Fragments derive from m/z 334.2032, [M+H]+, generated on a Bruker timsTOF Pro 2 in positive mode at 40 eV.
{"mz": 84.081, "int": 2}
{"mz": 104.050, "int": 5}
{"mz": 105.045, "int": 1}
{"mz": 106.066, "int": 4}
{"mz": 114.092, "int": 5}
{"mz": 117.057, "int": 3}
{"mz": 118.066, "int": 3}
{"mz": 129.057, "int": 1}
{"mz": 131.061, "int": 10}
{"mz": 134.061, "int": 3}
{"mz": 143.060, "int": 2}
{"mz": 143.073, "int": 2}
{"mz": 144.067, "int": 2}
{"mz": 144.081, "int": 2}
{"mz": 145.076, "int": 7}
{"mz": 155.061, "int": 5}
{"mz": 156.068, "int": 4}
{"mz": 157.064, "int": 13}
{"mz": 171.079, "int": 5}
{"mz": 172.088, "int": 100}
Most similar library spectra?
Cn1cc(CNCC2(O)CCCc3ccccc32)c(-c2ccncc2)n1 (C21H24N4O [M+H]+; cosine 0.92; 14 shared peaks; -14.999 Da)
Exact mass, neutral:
333.1953
What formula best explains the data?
C20H23N5
Enter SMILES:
c1(C2CN(Cc3cn(C)nc3-c3ccncc3)CC2N)ccccc1
